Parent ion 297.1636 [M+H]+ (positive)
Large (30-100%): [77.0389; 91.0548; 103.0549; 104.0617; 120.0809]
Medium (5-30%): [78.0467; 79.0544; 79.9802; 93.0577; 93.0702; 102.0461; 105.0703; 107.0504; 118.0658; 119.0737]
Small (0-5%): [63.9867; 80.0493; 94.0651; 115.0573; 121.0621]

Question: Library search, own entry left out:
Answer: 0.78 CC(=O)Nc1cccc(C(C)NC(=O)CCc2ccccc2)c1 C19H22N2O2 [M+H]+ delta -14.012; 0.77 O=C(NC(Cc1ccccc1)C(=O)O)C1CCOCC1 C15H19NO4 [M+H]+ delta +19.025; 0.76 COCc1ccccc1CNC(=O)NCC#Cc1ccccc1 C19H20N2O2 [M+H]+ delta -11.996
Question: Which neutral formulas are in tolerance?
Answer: C23H20 (-0.6 ppm), C15H24N2O2S (+1.6 ppm), C13H26FO4P (+3.5 ppm), C10H25ClN6S (+4.5 ppm), C11H24N2O7 (-6.8 ppm); 24 CHNOPSFCl formulas within 10 ppm
Question: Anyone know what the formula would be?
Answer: C15H24N2O2S
Question: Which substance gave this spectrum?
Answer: 4-{2-[(1-cyclopropyl-2-methylpropyl)amino]ethyl}benzene-1-sulfonamide
Question: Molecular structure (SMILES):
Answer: CC(C)C(NCCc1ccc(S(N)(=O)=O)cc1)C1CC1
Question: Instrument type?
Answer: Bruker timsTOF Pro 2
Question: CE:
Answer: 60 eV
Question: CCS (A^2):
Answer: 173.0
